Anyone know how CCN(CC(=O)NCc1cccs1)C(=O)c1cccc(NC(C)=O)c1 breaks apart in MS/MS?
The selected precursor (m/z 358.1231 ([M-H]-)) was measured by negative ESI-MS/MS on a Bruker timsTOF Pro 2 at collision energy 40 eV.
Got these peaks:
177.104:999 163.087:652 194.016:630 134.062:463 203.083:402 174.044:377 175.088:340 288.081:296 92.051:278 190.074:222 82.997:192 223.056:155 148.064:154 316.114:150 149.072:149 219.113:131
CCS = 182.6
